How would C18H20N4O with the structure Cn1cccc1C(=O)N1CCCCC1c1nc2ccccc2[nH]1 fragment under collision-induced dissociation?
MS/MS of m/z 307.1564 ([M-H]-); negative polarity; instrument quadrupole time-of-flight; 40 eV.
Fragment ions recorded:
strong (>30%): 183.093 [C12H11N2-] 167.062 [C11H7N2-]
medium (5-30%): 123.057 [C6H7N2O-] 130.054 [C8H6N2-] 131.062 [C8H7N2-]
weak (<5%): 171.093 [C11H11N2-] 307.155 [C18H19N4O-] 157.079 [C10H9N2-] 181.075 156.069 [C10H8N2-]
Ion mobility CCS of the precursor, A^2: 176.1
